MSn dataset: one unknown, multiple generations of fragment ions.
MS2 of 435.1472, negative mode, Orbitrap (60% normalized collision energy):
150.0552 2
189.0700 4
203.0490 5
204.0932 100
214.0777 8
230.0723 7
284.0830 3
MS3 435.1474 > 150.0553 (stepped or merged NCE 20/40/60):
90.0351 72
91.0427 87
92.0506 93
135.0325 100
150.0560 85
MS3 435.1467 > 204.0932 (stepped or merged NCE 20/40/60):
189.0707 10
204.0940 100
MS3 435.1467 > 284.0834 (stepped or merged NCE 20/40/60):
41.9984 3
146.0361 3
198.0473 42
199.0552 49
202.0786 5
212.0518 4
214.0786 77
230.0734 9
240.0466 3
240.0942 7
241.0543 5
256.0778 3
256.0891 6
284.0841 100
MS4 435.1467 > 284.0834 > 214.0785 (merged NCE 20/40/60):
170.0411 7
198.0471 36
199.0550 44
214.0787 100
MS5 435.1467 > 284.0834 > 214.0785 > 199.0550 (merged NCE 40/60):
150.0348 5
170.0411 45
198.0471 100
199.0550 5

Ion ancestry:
C23H20FN4O4- -(C15H12FN3O2)-> C8H8NO2-
C23H20FN4O4- -(C12H9NO4)-> C11H11FN3-
What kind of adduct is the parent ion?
[M-H]-
Which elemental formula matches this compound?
C23H21FN4O4
Deduced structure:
CCc1c(-c2ccc(F)cc2)nn2c1NC(=O)C2CC(=O)Nc1ccccc1C(=O)OC
